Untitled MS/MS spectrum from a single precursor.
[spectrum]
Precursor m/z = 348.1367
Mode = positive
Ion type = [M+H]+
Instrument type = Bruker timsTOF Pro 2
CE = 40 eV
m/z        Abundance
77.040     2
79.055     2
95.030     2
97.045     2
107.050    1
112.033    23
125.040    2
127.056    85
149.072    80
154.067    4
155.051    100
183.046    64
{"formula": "C17H18FN3O4", "groups": "carboxylic acid; amide; methoxy; benzene ring; pyrazole; aryl fluoride", "smiles": "COc1ccc(C(NC(=O)c2n[nH]c3c2CCCC3)C(=O)O)cc1F", "name": "2-(3-fluoro-4-methoxyphenyl)-2-[(4,5,6,7-tetrahydro-1H-indazol-3-yl)formamido]acetic acid"}
